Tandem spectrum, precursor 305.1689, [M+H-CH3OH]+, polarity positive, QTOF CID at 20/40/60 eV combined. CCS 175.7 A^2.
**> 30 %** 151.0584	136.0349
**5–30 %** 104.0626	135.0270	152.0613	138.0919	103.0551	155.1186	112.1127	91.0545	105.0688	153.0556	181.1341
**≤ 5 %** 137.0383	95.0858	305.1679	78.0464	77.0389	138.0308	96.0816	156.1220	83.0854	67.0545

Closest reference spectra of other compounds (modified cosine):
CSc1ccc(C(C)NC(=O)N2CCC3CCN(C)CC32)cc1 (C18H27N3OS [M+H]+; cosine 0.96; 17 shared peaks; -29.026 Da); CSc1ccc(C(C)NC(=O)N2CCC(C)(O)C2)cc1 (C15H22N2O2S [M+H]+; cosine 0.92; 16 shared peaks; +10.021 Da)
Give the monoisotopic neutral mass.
336.1871
Candidate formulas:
C11H28N8S2 (0.0 ppm), C18H28N2O2S (+2.0 ppm), C15H26F6O (-2.8 ppm), C23H25FO (-3.3 ppm), C16H30FO4P (+3.8 ppm); 32 CHNOPSFCl formulas within 10 ppm
Elemental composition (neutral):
C18H28N2O2S
Major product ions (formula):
155.1186 C8H15N2O+, 151.0584 C9H11S+, 138.0919 C8H12NO+, 136.0349 C8H8S+, 135.0270 C8H7S+, 112.1127 C7H14N+, 104.0626 C8H8+, 103.0551 C8H7+
Which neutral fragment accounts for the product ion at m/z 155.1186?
C9H10S
What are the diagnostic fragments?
91.0545 = benzyl/tropylium
Structure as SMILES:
COC1(C)CCCN(C(=O)NC(C)c2ccc(SC)cc2)CC1
What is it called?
4-methoxy-4-methyl-N-[(1R)-1-[4-(methylsulfanyl)phenyl]ethyl]azepane-1-carboxamide
